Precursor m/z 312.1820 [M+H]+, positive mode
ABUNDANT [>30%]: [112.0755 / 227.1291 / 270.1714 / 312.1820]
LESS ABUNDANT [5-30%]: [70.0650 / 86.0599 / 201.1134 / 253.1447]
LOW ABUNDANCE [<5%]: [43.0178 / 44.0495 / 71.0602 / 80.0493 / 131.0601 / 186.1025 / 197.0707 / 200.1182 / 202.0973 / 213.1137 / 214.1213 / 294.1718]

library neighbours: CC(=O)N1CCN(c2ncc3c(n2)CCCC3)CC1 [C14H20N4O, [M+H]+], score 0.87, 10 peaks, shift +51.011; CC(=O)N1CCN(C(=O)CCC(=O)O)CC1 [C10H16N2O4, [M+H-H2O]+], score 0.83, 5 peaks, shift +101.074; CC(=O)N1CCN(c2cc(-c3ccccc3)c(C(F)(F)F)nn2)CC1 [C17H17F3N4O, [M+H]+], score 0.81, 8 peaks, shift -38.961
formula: C17H21N5O
smiles: CCc1cc(N2CCN(C(C)=O)CC2)nc(-c2ccncc2)n1
instrument: Orbitrap ID-X
collision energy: NCE 45
